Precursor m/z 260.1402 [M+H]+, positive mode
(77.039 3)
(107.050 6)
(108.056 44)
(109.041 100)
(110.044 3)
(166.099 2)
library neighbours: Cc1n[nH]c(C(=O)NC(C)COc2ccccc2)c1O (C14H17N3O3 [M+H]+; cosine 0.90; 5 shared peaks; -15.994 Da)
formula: C14H17N3O2
precursor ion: C14H18N3O2+
smiles: Cc1cc(C(=O)NC(C)COc2ccccc2)[nH]n1
instrument: Bruker timsTOF Pro 2
collision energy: 40 eV
ccs: 161.6
